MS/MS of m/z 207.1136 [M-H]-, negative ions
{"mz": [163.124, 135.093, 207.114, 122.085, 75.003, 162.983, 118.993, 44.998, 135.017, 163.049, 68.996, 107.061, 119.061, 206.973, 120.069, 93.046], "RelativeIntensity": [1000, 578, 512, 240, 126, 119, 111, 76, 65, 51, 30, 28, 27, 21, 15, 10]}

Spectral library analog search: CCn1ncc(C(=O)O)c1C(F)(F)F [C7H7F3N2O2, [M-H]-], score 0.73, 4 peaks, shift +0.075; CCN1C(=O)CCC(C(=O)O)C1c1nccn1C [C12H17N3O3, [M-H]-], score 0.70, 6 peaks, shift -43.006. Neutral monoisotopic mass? 208.1212. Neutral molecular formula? C11H16N2O2. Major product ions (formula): 163.124 C10H15N2-; 135.093 C8H11N2-; 122.085 C7H10N2-. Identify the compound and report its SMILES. CC(C)c1nc2c([nH]1)CC(C(=O)O)CC2. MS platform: Orbitrap ID-X, MSn scans merged into one pseudo-MS2. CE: NCE 20/30/40/60 merged.
